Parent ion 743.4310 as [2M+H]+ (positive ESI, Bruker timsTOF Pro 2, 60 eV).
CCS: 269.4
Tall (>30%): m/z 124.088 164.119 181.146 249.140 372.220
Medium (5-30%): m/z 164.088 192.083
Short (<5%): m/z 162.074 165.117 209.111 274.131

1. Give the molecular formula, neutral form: C20H26FN5O
2. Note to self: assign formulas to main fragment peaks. 372.220 C20H27FN5O+, 249.140 C14H18FN2O+
3. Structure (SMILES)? CC(C)(NC(=O)C1CCN(c2ccccc2F)C1)c1nnc2n1CCCC2
